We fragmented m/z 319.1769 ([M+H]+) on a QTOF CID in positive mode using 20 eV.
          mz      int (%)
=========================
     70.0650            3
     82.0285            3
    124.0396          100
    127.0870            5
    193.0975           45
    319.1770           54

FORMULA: C16H22N4O3
SMILES: COc1c(C2CCCN2C(=O)c2c(C)noc2C)c(C)nn1C
NAME: 4-[2-(5-methoxy-1,3-dimethyl-1H-pyrazol-4-yl)pyrrolidine-1-carbonyl]-3,5-dimethyl-1,2-oxazole
